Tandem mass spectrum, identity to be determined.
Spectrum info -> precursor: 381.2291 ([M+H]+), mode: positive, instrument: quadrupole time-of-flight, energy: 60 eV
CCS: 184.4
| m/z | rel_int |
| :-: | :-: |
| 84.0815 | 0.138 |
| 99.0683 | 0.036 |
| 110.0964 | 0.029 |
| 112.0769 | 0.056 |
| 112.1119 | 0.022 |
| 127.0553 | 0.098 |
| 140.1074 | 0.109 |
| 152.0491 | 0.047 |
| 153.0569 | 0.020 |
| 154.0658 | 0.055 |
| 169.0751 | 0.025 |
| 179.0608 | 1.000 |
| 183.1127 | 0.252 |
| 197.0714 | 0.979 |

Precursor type [M+H]+; M(neutral) = 381.2291 - 1.0073 = 380.2218 Da.
Filtering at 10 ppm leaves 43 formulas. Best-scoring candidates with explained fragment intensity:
C14H30ClFN8O +0.8 ppm, 60%
C13H30FN8O2P +1.3 ppm, 97%
C22H28N4O2 +1.6 ppm, 100%
C18H24N10 +8.6 ppm, 84%
Top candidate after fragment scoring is C22H28N4O2 at +1.6 ppm with RDBE 11.
Annotated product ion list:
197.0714 C12H9N2O+, loss of C10H20N2O
183.1127 C9H15N2O2+, loss of C13H14N2
179.0608 C12H7N2+, loss of C10H22N2O2
154.0658 C11H8N+, loss of C11H21N3O2
152.0491 C11H6N+, loss of C11H23N3O2
140.1074 C8H14NO+, loss of C14H15N3O
112.0769 C6H10NO+, loss of C16H19N3O
84.0815 C5H10N+, loss of C17H19N3O2; tetrahydropyridinium (piperidine type)
The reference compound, CC1CN(C2CCN(C(=O)Nc3cccnc3-c3ccccc3)CC2)CCO1, has the formula C22H28N4O2.
